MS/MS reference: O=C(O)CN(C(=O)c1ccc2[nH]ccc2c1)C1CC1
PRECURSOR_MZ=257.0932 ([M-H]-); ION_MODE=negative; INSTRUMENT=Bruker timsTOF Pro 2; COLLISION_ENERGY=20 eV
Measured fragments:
114.0558 = 0.20 "C5H8NO2-"
116.0502 = 0.07 "C8H6N-"
144.0462 = 0.08 "C9H6NO-"
158.0605 = 0.16 "C10H8NO-"
170.0488 = 0.03 "C10H6N2O-"
171.0544 = 0.02
173.0724 = 0.10 "C10H9N2O-"
186.0927 = 0.09
195.0924 = 0.09 "C13H11N2-"
211.0879 = 0.22 "C13H11N2O-"
213.1033 = 1.00 "C13H13N2O-"
257.0928 = 0.49 "C14H13N2O3-"
Ion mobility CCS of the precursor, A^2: 240.9
